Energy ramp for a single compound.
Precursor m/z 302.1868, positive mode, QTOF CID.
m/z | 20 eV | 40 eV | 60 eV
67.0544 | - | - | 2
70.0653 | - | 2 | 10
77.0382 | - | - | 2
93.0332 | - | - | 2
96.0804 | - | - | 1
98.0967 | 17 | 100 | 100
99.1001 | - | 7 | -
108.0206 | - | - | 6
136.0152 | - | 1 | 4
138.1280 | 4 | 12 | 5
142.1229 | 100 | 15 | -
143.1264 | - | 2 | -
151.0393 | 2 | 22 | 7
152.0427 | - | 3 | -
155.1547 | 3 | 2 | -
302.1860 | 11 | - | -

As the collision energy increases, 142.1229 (C8H16NO+) gives way to 98.0967 (C6H12N+) as the dominant ion.
Give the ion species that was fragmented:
[M+H]+
Dominant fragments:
151.0393 C6H5N3O2+, 142.1229 C8H16NO+, 98.0967 C6H12N+, 70.0653 C4H8N+
Which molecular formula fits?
C17H23N3O2
In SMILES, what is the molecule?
n1nc(Cc2ccccc2)oc1CN1CCCCC1CCO
